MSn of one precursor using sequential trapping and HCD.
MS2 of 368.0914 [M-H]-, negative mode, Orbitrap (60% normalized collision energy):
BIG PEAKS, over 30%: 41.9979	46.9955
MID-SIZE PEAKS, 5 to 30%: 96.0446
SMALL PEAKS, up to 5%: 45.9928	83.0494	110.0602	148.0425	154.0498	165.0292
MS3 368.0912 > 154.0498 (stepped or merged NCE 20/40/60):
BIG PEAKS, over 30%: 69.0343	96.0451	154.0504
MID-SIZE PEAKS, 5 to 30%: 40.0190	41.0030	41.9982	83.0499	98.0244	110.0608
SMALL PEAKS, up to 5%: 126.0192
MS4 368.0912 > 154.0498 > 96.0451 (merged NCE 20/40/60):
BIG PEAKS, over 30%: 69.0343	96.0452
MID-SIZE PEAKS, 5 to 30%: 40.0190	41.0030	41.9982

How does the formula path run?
C15H18N3O6S- -(C8H10N2O3S)-> C7H8NO3- -(C2H2O2)-> C5H6NO-
Formula: C15H19N3O6S
Smiles: c1cc(C(=O)NCCC(=O)NC(CCSC)C(=O)O)ccc1[N+](=O)[O-]
